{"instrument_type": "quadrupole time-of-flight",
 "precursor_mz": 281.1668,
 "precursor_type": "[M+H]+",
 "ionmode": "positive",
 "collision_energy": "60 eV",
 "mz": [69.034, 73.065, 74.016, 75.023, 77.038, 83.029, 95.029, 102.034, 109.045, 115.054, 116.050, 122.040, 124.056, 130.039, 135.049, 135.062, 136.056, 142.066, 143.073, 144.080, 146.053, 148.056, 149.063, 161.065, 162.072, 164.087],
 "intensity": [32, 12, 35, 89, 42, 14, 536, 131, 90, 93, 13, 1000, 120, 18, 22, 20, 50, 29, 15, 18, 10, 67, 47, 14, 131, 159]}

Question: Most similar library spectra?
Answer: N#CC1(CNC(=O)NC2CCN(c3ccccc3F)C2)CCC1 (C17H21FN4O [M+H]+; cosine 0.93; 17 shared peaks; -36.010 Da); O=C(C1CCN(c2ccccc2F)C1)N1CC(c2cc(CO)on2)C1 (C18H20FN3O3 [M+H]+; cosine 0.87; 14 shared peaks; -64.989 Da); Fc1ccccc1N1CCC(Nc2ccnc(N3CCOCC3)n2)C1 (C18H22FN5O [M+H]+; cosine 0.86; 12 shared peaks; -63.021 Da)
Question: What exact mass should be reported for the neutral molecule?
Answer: 280.1587
Question: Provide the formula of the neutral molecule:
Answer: C15H21FN2O2
Question: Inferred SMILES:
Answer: CC(C)(CO)NC(=O)C1CCN(c2ccccc2F)C1
